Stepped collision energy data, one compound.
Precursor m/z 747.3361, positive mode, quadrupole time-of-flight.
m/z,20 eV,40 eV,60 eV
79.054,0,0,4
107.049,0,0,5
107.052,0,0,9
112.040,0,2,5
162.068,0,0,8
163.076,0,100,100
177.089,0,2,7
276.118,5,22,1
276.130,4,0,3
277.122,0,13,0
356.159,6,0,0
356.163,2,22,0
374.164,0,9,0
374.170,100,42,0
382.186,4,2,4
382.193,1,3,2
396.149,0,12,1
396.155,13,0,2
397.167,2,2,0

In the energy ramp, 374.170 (C19H24N3O5+) starts as the base peak and 163.076 (C10H11O2+) ends as it.
{"adduct": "[2M+H]+", "fragments": "374.170 C19H24N3O5+; 163.076 C10H11O2+", "formula": "C19H23N3O5", "smiles": "CC=Cc1ccc(OCC(=O)N(C)CC(=O)Nc2cc(C)on2)c(OC)c1"}
